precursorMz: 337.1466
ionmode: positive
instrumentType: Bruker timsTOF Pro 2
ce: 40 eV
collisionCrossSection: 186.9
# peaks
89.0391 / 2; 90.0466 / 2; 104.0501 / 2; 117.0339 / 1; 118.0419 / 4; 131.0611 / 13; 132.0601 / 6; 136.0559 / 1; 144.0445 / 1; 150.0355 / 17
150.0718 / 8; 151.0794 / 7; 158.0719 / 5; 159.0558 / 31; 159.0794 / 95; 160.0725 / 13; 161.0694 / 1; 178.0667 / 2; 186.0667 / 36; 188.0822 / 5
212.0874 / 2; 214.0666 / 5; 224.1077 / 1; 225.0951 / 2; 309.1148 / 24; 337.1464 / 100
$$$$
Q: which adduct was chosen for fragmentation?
[M+H]+
What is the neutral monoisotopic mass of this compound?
336.1386
Which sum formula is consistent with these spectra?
C19H17FN4O
Which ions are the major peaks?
309.1148 C17H14FN4O+; 186.0667 C10H8N3O+; 159.0794 C11H11O+
Losses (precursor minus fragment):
C2H4 (ethylene) to 309.1148
Predicted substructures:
amide, benzene ring, aryl fluoride
SMILES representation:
Cc1cc(C(=O)N2CCCc3ccc(F)cc32)ccc1-n1cncn1
